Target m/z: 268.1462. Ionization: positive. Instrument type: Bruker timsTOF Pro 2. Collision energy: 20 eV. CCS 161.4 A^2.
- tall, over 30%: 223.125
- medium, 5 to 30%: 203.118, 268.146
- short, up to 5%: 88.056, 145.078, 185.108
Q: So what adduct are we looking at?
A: [M+H]+
Q: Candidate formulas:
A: C15H22ClNO (-0.3 ppm), C10H19F2N3O3 (-2.0 ppm), C13H18FN3O2 (+2.3 ppm), C12H23ClFNO2 (-4.5 ppm), C8H21N5O3S (+9.0 ppm); 10 CHNOPSFCl formulas within 10 ppm
Q: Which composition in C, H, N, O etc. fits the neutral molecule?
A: C13H18FN3O2
Q: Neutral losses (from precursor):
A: CH3NO (formamide (or NH3 + CO)) to 223.125
Q: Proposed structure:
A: NC(=O)C1CC(F)CN1Cc1noc2c1CCCC2
